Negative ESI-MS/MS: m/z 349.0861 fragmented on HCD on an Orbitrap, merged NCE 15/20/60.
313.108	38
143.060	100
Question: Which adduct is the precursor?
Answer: [M+Cl]-
Question: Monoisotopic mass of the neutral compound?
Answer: 314.1168
Question: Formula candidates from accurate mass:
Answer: C19H14N4O (-0.2 ppm), C15H19FO6 (+0.4 ppm), C13H21F3O3S (+1.1 ppm), C19H22S2 (+1.3 ppm), C11H18N6O3S (+1.9 ppm); 25 CHNOPSFCl formulas within 5 ppm
Question: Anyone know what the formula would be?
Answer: C19H14N4O
Question: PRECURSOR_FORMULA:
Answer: C19H14ClN4O-
Question: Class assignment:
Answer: Organoheterocyclic compounds / Quinolines and derivatives
Question: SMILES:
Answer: O=C(Nc1ccc2ncccc2c1)Nc1ccc2ncccc2c1
Question: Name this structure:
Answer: 1,3-Di-6-quinolylurea
